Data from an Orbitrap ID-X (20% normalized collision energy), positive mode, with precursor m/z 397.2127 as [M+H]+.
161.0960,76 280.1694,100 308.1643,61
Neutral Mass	396.2049
Candidate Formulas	C23H28N2O4 (+1.3 ppm), C16H25F5N6 (-1.7 ppm), C20H32ClF3O2 (+2.9 ppm), C11H28F4N8OS (+2.9 ppm), C14H33N6O3PS (-4.6 ppm); 35 CHNOPSFCl formulas within 5 ppm
Formula	C23H28N2O4
Smiles	COC(=O)CNC(=O)C(Cc1ccccc1)NC(=O)c1ccc(C(C)(C)C)cc1
